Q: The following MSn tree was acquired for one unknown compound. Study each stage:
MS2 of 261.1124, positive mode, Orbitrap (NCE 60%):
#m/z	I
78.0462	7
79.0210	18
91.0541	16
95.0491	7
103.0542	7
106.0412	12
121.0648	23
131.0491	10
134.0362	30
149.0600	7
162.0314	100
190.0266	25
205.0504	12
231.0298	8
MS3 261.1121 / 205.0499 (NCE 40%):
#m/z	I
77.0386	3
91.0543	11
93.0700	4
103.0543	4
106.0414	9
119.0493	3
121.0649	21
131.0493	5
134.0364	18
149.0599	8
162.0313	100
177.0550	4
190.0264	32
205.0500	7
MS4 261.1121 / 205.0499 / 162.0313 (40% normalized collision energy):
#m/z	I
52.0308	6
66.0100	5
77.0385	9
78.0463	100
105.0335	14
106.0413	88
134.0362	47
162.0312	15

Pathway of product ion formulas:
C15H17O4+, minus C4H8 gives C11H9O4+, minus C2H3O gives C9H6O3+
- Ion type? [M+H]+
- Which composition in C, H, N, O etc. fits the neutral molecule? C15H16O4
- Structure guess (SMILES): COc1cc2ccc(=O)oc2c(CC=C(C)C)c1O
- Library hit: Cedrelopsin
